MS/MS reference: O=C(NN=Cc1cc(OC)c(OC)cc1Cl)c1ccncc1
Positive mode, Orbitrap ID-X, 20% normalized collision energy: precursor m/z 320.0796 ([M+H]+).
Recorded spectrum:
{320.079, 1000}
{284.103, 46}
{198.031, 62}
{123.055, 91}
{121.040, 21}
{80.049, 76}
